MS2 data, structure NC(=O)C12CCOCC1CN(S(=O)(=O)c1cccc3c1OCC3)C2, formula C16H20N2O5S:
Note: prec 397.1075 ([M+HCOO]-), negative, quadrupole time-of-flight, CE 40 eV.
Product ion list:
strong (>30%): 351.102 [C16H19N2O5S-]
medium (5-30%): 118.042 [C8H6O-] 119.050 [C8H7O-] 134.038 [C8H6O2-] 183.013 [C8H7O3S-] 198.021 [C8H8NO3S-] 198.026 210.023 [C9H8NO3S-]
CCS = 181.9
